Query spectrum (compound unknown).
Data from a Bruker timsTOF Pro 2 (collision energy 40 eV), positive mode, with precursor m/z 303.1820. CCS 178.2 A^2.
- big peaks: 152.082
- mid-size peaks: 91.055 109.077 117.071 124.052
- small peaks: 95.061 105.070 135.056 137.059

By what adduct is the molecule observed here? [M+H]+
Elemental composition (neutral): C16H22N4O2
What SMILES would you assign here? CCc1nn(C)cc1NC(=O)NC(CO)Cc1ccccc1
